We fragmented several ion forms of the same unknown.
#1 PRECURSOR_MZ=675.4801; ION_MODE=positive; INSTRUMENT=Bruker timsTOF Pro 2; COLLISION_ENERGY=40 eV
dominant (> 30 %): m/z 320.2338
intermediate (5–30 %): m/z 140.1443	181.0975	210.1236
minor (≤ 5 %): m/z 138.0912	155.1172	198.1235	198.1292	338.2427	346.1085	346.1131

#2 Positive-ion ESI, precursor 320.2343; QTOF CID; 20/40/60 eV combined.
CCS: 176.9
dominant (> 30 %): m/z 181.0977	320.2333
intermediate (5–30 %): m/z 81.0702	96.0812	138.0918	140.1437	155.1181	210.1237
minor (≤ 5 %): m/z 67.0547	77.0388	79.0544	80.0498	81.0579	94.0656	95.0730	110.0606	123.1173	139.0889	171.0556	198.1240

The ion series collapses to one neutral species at 337.2364 from 675.4801 as [2M+H]+, 337.2376 from 320.2343 as [M+H-H2O]+.
formula: C18H31N3O3
fragments: from the [M+H-H2O]+ precursor, 210.1237 C10H16N3O2+, 181.0977 C9H13N2O2+, 140.1437 C9H18N+, 138.0918 C8H12NO+, 81.0702 C6H9+
smiles: Cc1noc(C)c1C(C)CNC(=O)NCC(C)(O)C1CCCCC1
name: 1-(2-cyclohexyl-2-hydroxypropyl)-3-[2-(3,5-dimethyl-1,2-oxazol-4-yl)propyl]urea
